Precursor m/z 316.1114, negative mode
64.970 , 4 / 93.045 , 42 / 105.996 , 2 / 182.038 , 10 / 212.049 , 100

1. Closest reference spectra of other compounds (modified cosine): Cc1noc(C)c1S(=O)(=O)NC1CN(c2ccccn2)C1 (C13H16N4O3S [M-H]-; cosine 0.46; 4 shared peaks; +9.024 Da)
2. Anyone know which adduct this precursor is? [M-H]-
3. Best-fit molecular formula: C16H19N3O2S
4. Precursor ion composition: C16H18N3O2S-
5. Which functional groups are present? sulfonamide; benzene ring; pyridine
6. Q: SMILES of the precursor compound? O=S(=O)(CCc1ccccc1)NC1CN(c2ccccn2)C1
7. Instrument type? Orbitrap ID-X
8. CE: 20% (normalized)
